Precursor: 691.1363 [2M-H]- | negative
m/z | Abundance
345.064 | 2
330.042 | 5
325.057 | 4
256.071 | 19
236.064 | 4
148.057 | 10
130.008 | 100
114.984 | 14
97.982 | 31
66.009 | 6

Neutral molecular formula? C13H13F3N4O2S
Molecular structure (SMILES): N(Cc1ccccc1CC(F)(F)F)C(=O)Nc1nnc(OC)s1
Which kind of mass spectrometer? Bruker timsTOF Pro 2
Collision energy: 60 eV
CCS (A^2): 251.1
